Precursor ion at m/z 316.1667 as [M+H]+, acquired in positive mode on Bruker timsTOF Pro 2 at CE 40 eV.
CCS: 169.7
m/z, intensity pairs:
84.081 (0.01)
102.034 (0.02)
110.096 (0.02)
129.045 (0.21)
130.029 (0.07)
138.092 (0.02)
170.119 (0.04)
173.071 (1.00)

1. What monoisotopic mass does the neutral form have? 315.1583
2. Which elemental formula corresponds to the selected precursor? C17H22N3O3+
3. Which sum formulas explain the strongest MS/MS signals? 173.071 C10H9N2O+; 170.119 C9H16NO2+; 130.029 C8H4NO+; 129.045 C8H5N2+
4. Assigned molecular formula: C17H21N3O3
5. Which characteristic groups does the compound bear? ester, methoxy, tertiary amine, benzene ring, piperidine, pyrimidine
6. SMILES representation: COC(=O)C1CCCCN1CCn1cnc2ccccc2c1=O
7. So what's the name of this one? methyl (2R)-1-[2-(4-oxo-3,4-dihydroquinazolin-3-yl)ethyl]piperidine-2-carboxylate
